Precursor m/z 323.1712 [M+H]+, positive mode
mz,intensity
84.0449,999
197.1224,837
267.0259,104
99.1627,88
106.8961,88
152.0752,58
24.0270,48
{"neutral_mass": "322.1641", "formula": "C15H22N4O4", "fragments": "84.0449 C4H6NO+", "smiles": "N(CC=C)C(=O)CN1CCN(C(=O)CN2C(=O)CCC2=O)CC1", "instrument": "Bruker timsTOF Pro 2", "collision_energy": "60 eV", "ccs": "190.2"}
